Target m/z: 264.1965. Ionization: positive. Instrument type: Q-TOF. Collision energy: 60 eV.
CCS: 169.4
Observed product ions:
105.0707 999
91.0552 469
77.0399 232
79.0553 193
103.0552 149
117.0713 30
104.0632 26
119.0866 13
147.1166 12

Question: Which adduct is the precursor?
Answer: [M+H]+
Question: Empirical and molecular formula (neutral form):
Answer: C16H25NO2
Question: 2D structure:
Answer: CC(C)Cc1ccc(CC(=O)NC(C)CCO)cc1
